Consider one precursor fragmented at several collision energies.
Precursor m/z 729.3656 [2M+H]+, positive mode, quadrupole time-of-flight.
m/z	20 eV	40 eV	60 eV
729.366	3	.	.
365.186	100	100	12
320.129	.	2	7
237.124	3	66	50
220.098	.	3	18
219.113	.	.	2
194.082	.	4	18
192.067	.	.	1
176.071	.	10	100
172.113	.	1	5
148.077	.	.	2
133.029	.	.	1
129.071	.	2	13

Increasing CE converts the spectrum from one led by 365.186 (C22H25N2O3+) to one led by 176.071 (C10H10NO2+).
fragments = 365.186 C22H25N2O3+; 237.124 C12H17N2O3+; 220.098 C12H14NO3+; 176.071 C10H10NO2+; 129.071 C10H9+
formula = C22H24N2O3
smiles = CN(C)C(=O)c1cccc(C(=O)N2CCOC3(CCc4ccccc43)C2)c1
name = 3-({2,3-dihydrospiro[indene-1,2'-morpholin]-4'-yl}carbonyl)-N,N-dimethylbenzamide
